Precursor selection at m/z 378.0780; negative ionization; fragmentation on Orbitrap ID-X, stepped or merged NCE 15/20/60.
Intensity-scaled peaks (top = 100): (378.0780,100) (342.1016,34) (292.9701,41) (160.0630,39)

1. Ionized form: [M+Cl]-
2. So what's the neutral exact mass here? 343.1088
3. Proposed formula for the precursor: C18H18Cl2N3O2-
4. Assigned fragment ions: 342.1016 C18H17ClN3O2-
5. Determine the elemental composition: C18H18ClN3O2
6. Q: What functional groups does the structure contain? lactam, urea, benzene ring, aryl chloride
7. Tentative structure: CN1C(=O)CCc2cc(NC(=O)NCc3ccc(Cl)cc3)ccc21
